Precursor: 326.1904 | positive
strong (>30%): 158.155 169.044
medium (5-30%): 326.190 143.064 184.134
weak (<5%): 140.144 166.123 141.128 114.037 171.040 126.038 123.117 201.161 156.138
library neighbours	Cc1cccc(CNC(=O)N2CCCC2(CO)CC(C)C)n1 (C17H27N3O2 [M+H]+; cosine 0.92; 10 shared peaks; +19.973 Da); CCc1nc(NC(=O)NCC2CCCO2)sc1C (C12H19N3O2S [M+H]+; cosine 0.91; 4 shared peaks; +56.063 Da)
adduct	[M+H]+
neutral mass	325.1824
formula	C16H27N3O2S
fragments	169.044 C7H9N2OS+, 158.155 C9H20NO+, 143.064 C6H11N2S+
smiles	Cc1cnc(CCNC(=O)N2CCCC2(CO)CC(C)C)s1
instrument	Bruker timsTOF Pro 2
collision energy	20 eV
ccs	178.1
